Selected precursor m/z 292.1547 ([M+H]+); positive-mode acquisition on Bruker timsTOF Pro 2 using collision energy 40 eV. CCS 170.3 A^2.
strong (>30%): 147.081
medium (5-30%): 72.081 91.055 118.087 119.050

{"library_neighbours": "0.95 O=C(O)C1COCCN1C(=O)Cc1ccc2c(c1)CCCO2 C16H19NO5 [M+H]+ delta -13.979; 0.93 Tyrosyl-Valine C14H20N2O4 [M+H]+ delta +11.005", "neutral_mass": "291.1471", "formula": "C16H21NO4", "fragments": "147.081 C10H11O+; 119.050 C8H7O+; 72.081 C4H10N+", "diagnostic_ions": "91.055 = benzyl/tropylium", "smiles": "CCN(C(=O)Cc1ccc2c(c1)CCCO2)C(C)C(=O)O"}
